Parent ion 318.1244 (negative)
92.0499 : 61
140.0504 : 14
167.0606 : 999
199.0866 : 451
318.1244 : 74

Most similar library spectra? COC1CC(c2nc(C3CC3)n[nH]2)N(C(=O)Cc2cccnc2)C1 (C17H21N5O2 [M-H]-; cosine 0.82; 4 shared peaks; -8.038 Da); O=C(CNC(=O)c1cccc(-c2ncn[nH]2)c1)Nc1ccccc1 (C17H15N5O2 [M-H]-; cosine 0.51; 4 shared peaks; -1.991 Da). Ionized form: [M-H]-. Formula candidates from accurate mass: C19H17N3O2 (-1.3 ppm), C12H22F4NO2P (-2.4 ppm), C8H22FN5O5S (-2.8 ppm), C8H19F2N5O6 (+4.2 ppm); 21 CHNOPSFCl formulas within 5 ppm. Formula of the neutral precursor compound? C19H17N3O2. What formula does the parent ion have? C19H16N3O2-. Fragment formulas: 199.0866 C12H11N2O-, 167.0606 C11H7N2-, 92.0499 C6H6N-. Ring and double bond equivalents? 13. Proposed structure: c1(C=NNC(=O)Nc2ccccc2)c(OC)ccc2ccccc12. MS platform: Orbitrap ID-X. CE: merged NCE 15/20/60.
